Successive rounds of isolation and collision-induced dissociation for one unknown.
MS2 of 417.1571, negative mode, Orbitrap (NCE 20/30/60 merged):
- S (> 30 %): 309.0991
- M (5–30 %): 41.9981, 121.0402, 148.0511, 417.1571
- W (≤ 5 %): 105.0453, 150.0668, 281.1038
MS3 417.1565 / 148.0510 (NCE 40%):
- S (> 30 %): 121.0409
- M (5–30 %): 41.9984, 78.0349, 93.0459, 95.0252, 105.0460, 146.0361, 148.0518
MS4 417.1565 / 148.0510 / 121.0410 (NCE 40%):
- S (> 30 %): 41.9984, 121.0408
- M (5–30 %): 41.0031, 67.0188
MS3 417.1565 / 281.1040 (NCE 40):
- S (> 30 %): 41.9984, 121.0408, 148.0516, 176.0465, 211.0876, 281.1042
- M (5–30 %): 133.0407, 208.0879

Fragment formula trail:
C23H21N4O4-, minus C16H15NO3 gives C7H6N3O-, minus CHN gives C6H5N2O-
C23H21N4O4-, minus C8H8O2 gives C15H13N4O2-
1. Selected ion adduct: [M-H]-
2. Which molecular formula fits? C23H22N4O4
3. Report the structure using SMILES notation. O=C(NCc1ccc(C(=O)N2CCc3c(nc[nH]c3=O)C2)cc1)OCc1ccccc1
